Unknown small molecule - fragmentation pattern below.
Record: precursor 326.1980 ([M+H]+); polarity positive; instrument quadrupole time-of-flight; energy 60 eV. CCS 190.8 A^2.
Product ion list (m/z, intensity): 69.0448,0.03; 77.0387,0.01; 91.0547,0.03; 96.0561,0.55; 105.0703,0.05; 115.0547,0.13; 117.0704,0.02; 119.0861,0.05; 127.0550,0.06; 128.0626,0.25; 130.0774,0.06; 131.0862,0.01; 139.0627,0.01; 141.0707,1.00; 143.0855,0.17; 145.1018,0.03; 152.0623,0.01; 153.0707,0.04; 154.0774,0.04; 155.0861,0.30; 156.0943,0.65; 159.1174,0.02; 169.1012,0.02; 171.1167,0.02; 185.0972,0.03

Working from [M+H]+: M = 326.1980 - 1.0073 = 325.1907 Da.
Of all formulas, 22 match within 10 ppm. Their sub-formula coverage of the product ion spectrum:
C18H23N5O +1.4 ppm, 100%
C15H24FN5O2 -2.1 ppm, 60%
C16H28N3O2P -3.7 ppm, 59%
Fragments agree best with C18H23N5O, which has 10 rings plus double bonds and a +1.4 ppm error.
Top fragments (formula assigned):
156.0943 C12H12+, loss of C6H12N5O
155.0861 C12H11+, loss of C6H13N5O
143.0855 C11H11+, loss of C7H13N5O
141.0707 C11H9+, loss of C7H15N5O
130.0774 C10H10+, loss of C8H14N5O
128.0626 C10H8+, loss of C8H16N5O
127.0550 C10H7+, loss of C8H17N5O
115.0547 C9H7+, loss of C9H17N5O
96.0561 C4H6N3+, loss of C14H18N2O
Putative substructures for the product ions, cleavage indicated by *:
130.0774 *C=C(*)c1cc(C)cc(C)c1
128.0626 *C=C(*)c1cc(C)cc(C)c1
127.0550 *C=C(*)c1cc(C)cc(C)c1
96.0561 *Cc1ncn(C)n1
We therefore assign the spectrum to Cc1cc(C)cc(C2=CCN(C(=O)NCc3ncn(C)n3)CC2)c1, a compound of formula C18H23N5O.
